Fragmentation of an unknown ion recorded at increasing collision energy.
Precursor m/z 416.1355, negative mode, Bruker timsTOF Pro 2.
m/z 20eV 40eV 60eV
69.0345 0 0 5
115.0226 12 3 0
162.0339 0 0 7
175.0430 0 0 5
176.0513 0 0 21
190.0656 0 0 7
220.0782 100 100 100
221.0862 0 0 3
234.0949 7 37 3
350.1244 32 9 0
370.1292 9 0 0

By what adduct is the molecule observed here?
[M+HCOO]-
Identify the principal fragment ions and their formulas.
220.0782 C12H11FNO2-; 176.0513 C10H7FNO-; 115.0226 C5H7OS-
Molecular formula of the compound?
C18H23F2NO3S
Structure, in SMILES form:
C(NC(=O)C1(c2ccc(F)cc2F)CCOCC1)C1(O)CCSCC1
